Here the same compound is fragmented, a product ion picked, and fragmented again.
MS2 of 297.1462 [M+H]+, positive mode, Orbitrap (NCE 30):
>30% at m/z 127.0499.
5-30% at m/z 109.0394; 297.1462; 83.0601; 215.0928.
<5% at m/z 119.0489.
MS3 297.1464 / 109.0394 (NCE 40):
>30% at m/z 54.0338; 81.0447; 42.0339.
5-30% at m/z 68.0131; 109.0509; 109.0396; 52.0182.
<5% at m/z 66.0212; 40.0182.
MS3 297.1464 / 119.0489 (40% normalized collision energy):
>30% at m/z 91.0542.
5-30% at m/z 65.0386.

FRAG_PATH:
C15H17N6O+, minus C10H12N4 gives C5H5N2O+
Empirical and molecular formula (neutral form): C15H16N6O
What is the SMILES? Cc1cc(C)n(-c2ccc(NC(=O)c3cn(C)cn3)cn2)n1
